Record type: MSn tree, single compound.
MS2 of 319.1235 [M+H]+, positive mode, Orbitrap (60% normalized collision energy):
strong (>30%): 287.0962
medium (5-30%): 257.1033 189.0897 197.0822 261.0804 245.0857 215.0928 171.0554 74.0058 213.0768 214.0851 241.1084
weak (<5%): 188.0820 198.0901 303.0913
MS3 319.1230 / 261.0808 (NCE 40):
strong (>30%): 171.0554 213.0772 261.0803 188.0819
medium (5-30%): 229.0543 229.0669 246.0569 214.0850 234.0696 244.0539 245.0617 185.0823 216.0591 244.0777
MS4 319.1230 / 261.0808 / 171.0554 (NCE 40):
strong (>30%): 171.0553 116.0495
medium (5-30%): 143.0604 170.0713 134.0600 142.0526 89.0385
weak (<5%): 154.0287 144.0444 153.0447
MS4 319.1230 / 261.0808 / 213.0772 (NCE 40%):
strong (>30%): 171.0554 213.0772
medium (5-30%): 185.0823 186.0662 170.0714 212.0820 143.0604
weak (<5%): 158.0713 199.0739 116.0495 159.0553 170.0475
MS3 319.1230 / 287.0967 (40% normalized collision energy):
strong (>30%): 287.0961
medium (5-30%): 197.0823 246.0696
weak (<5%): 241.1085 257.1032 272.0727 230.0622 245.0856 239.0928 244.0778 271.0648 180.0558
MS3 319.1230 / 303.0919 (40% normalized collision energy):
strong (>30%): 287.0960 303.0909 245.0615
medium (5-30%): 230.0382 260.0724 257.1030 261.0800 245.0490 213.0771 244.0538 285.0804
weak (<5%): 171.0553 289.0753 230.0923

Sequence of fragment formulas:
C15H19N4O2S+, minus C3H6O gives C12H13N4OS+, minus CH4S gives C11H9N4O+
C15H19N4O2S+, minus CH4O gives C14H15N4OS+
C15H19N4O2S+, minus CH4 gives C14H15N4O2S+
- Anyone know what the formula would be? C15H18N4O2S
- 2D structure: COc1ccc(NC(C)=O)cc1Nc1nc(SC)ncc1C
- Identify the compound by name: N-(4-methoxy-3-{[5-methyl-2-(methylsulfanyl)pyrimidin-4-yl]amino}phenyl)acetamide
